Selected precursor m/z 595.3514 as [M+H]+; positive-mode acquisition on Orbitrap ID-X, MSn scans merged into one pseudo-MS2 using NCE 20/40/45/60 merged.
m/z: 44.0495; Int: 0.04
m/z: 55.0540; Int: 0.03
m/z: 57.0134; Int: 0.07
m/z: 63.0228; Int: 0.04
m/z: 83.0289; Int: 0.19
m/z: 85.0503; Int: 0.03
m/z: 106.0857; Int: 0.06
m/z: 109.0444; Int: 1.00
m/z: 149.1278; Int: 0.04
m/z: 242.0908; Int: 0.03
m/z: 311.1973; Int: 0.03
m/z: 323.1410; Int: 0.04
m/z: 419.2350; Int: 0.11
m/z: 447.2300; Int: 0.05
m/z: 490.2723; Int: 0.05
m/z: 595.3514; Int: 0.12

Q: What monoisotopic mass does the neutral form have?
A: 594.3442
Q: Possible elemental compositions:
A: C31H43FN8O3 (-0.2 ppm), C20H48F2N10O6S (-1.0 ppm), C23H50N10O4S2 (-2.8 ppm); 149 CHNOPSFCl formulas within 5 ppm
Q: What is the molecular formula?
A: C31H43FN8O3
Q: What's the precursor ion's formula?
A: C31H44FN8O3+
Q: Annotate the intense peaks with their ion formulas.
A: 490.2723 C27H33FN7O+; 447.2300 C25H28FN6O+; 419.2350 C24H28FN6+; 109.0444 C7H6F+; 106.0857 C4H12NO2+
Q: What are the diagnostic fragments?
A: 109.0444 = fluorobenzyl
Q: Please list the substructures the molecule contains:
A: amide, primary amine, aniline nitrogen, benzene ring, aryl fluoride
Q: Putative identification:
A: AP-III-a4
Q: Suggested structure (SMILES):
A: NCCOCCOCCNC(=O)Cc1ccc(Nc2nc(NCc3ccc(F)cc3)nc(NCC3CCCCC3)n2)cc1
